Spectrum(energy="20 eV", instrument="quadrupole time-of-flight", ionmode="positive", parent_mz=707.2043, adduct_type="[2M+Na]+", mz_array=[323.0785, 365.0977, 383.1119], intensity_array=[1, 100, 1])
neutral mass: 342.1072
formula: C15H22N2O3S2
precursor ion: C30H44N4NaO6S4+
